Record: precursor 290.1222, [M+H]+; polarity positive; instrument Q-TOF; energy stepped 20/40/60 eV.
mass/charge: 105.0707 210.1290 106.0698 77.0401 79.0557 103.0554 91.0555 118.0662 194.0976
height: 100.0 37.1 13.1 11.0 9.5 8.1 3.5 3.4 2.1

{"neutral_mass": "289.1136", "formula": "C16H19NO2S", "fragments": "210.1290 C15H16N+, 118.0662 C8H8N+, 105.0707 C8H9+, 103.0554 C8H7+, 91.0555 C7H7+, 79.0557 C6H7+, 77.0401 C6H5+", "smiles": "C(c1ccccc1NCc1cccc(C)c1)S(C)(=O)=O"}
